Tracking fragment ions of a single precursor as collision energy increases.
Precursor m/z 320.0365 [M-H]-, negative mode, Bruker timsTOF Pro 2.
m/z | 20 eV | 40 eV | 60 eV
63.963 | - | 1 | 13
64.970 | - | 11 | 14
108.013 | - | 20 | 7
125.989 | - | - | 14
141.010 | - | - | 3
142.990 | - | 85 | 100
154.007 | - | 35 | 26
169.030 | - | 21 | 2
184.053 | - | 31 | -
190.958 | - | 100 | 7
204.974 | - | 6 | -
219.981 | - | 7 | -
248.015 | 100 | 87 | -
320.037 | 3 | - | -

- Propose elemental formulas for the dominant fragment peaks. 248.015 C9H11ClNO3S-, 190.958 C6H4ClO3S-, 108.013 C2H6NO2S-, 64.970 HO2S-, 63.963 O2S-
- Give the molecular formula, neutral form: C12H16ClNO5S
- Compound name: 3-(N-ethyl-4-chloro-3-methoxybenzenesulfonamido)propanoic acid
- Resolved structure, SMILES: CCN(CCC(=O)O)S(=O)(=O)c1ccc(Cl)c(OC)c1
